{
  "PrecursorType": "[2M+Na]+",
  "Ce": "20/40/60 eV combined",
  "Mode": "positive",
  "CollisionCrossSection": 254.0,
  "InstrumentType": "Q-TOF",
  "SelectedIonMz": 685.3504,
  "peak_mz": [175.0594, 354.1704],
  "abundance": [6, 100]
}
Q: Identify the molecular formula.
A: C17H22FN5O
Q: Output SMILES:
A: O=C(NCc1cn(CC)nn1)N1CC(C)CC1c1cccc(F)c1
